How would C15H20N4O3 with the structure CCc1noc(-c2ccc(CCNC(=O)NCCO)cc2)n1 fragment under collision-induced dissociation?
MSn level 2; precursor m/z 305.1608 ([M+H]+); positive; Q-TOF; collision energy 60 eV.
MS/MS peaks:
77.039: 326; 90.047: 185; 91.055: 190; 103.055: 999; 118.041: 169; 118.065: 213; 128.050: 124; 130.066: 71; 131.050: 317; 174.056: 134
CCS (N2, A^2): 165.6
